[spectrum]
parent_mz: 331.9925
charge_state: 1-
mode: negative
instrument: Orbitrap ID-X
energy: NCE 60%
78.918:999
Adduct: [M-H]-
Formula: C15H12BrNO3
Diagnostic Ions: 78.918 = bromide
Smiles: c1cc(CC(=O)O)c(N)c(C(=O)c2ccc(Br)cc2)c1
Name: Bromfenac
